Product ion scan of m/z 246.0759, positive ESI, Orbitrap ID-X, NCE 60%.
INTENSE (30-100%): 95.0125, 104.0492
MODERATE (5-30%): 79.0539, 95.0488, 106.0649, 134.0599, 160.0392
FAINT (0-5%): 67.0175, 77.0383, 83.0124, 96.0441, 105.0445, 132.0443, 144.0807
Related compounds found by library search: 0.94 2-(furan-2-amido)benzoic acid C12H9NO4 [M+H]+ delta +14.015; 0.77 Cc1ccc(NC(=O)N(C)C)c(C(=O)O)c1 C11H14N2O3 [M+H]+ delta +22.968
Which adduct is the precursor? [M+H]+
Formula: C13H11NO4
Exercise: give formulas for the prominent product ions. 160.0392 C9H6NO2+; 106.0649 C7H8N+; 104.0492 C7H6N+; 95.0125 C5H3O2+; 79.0539 C6H7+
Which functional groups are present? carboxylic acid, amide, benzene ring, furan
Structure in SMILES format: Cc1cccc(C(=O)O)c1NC(=O)c1ccco1
